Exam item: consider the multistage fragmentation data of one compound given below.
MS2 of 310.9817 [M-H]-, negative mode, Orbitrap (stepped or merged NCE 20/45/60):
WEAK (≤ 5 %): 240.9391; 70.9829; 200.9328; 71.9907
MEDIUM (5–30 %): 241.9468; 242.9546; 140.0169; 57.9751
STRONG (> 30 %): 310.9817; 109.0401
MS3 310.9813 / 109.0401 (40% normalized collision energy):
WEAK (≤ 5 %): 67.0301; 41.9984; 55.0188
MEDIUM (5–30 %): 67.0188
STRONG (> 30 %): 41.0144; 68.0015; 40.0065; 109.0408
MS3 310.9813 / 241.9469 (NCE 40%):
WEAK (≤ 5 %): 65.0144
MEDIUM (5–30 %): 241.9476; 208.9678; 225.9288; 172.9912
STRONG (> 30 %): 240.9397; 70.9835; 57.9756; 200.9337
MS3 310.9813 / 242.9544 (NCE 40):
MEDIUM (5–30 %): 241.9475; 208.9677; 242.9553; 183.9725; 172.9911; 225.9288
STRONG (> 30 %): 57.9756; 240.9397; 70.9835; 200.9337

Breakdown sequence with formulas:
C13H9Cl2N2OS-, minus C4H5O gives C9H4Cl2N2S-
C13H9Cl2N2OS-, minus C4H4O gives C9H5Cl2N2S-
{"formula": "C13H10Cl2N2OS", "smiles": "c1cc(Cl)c(Cl)cc1-c1csc(NC(=O)C2CC2)n1"}
